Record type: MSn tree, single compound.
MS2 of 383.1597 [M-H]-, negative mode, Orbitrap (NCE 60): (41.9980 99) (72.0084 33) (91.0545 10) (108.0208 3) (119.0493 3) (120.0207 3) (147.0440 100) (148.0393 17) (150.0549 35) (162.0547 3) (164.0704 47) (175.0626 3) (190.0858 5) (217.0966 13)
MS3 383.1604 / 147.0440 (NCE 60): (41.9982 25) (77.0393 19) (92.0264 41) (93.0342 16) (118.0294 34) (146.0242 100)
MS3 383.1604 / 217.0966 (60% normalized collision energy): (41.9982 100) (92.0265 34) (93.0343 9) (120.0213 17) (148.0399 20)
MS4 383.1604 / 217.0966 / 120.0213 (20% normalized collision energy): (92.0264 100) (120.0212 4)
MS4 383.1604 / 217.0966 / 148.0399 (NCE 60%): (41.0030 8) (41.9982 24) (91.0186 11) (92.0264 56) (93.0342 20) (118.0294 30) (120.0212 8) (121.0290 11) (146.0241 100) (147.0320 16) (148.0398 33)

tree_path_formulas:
C21H23N2O5-, minus C12H16N2O3 gives C9H7O2-
C21H23N2O5-, minus C9H10O3 gives C12H13N2O2-, minus C5H9N2 gives C7H4O2-
C21H23N2O5-, minus C9H10O3 gives C12H13N2O2-, minus C4H7N gives C8H6NO2-
FORMULA: C21H24N2O5
SMILES: C(CCNC(=O)c1ccc(OC)cc1)C(=O)NC(Cc1ccccc1)C(=O)O
